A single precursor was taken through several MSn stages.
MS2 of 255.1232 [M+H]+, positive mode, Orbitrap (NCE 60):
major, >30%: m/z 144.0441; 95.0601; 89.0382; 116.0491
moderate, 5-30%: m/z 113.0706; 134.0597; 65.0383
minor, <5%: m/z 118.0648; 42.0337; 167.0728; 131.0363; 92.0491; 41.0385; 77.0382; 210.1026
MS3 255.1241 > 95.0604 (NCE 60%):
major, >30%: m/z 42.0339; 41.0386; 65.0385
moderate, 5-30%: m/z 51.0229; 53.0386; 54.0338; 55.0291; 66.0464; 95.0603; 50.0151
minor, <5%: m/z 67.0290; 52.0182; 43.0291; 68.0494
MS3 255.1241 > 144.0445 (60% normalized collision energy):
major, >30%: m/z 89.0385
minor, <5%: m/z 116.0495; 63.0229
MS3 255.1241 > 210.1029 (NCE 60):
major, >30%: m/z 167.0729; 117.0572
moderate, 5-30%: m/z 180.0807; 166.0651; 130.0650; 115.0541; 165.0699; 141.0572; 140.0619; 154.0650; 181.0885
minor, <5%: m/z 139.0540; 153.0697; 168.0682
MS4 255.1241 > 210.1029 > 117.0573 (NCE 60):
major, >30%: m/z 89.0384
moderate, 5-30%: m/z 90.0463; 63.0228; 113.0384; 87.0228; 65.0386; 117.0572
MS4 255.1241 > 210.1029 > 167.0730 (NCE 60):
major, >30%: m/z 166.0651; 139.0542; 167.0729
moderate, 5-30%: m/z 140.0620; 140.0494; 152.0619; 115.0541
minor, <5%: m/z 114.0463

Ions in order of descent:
C14H15N4O+ -(C9H8N2O)-> C5H7N2+
C14H15N4O+ -(C5H9N3)-> C9H6NO+
C14H15N4O+ -(CH3NO)-> C13H12N3+ -(C5H5N2)-> C8H7N+
C14H15N4O+ -(CH3NO)-> C13H12N3+ -(CH3N2)-> C12H9N+
- Composition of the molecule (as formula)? C14H14N4O
- 2D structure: Cc1cc(CNC(=O)c2cc3ccccc3[nH]2)n[nH]1
